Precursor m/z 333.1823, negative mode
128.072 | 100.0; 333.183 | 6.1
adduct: [M-H]-
candidate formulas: C18H26N2O4 (+1.0 ppm), C16H28F2N2OS (+1.6 ppm), C18H29ClF2O (+6.2 ppm); 28 CHNOPSFCl formulas within 10 ppm
formula: C18H26N2O4
smiles: CC(C)c1ccccc1OCCNC(=O)N1CCCC(C(=O)O)C1
instrument: Bruker timsTOF Pro 2
collision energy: stepped 20/40/60 eV
ccs: 187.7
